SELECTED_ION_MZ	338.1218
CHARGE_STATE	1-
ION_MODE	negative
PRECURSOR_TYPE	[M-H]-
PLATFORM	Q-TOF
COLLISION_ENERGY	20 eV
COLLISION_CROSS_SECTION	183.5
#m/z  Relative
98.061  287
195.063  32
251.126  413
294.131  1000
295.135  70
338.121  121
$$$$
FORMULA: C17H19F2NO4
FRAGMENTS: 294.131 C16H18F2NO2-, 195.063 C11H9F2O-, 98.061 C5H8NO-
GROUPS: carboxylic acid; amide; benzene ring
SMILES: O=C(O)C1(C(=O)NC2CCCc3cc(OC(F)F)ccc32)CCC1
NAME: 1-{[6-(difluoromethoxy)-1,2,3,4-tetrahydronaphthalen-1-yl]carbamoyl}cyclobutane-1-carboxylic acid
